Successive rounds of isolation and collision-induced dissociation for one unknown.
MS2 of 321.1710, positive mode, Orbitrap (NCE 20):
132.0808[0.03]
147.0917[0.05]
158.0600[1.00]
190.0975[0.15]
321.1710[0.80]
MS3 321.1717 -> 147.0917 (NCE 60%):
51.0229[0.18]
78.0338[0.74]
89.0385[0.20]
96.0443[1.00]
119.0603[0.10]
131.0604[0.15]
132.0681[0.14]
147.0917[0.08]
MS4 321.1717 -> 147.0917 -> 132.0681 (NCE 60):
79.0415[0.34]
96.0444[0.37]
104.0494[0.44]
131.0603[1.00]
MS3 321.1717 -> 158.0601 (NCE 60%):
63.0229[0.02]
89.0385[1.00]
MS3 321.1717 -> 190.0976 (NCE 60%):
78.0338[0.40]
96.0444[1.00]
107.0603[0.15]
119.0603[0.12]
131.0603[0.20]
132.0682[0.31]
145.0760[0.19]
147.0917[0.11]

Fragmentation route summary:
C19H21N4O+ -(C10H10N2O)-> C9H11N2+ -(CH3)-> C8H8N2+
C19H21N4O+ -(C9H13N3)-> C10H8NO+
C19H21N4O+ -(C9H9N)-> C10H12N3O+
1. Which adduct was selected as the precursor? [M+H]+
2. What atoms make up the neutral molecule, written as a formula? C19H20N4O
3. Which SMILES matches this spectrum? Cn1c(C(=O)NC2CCN(c3ccccn3)C2)cc2ccccc21
